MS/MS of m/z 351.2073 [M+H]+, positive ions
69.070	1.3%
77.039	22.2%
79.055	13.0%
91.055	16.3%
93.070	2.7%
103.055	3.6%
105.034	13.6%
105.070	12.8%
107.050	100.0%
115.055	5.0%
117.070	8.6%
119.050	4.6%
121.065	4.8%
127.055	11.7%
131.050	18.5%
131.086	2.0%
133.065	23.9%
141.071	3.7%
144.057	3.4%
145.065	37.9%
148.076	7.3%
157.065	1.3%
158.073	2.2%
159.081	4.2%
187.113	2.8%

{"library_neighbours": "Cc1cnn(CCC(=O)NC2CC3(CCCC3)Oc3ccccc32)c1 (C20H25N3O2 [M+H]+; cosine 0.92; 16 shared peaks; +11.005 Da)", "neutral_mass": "350.1994", "formula": "C22H26N2O2", "precursor_ion": "C22H27N2O2+", "groups": "amide; secondary amine; benzene ring", "smiles": "O=C(NCCNC1CC2(CCCC2)Oc2ccccc21)c1ccccc1", "instrument": "Bruker timsTOF Pro 2", "collision_energy": "60 eV", "ccs": "191.4"}
